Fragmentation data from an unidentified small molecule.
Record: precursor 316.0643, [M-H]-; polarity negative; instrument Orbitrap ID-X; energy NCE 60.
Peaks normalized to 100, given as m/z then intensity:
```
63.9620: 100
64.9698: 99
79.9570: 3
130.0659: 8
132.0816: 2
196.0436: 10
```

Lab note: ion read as [M-H]-, so M = 316.0643 + 1.0073 = 317.0716 Da.
29 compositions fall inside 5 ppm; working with C16H15NO4S (-1.9 ppm; RDBE 10).
The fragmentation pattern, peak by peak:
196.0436 C9H10NO2S-, loss of C7H4O2
130.0659 C9H8N-, loss of C7H6O4S
64.9698 HO2S-, loss of C16H13NO2
63.9620 O2S-, loss of C16H14NO2
Verdict: O=C(O)c1cccc(S(=O)(=O)N2CCc3ccccc3C2)c1 (formula C16H15NO4S).
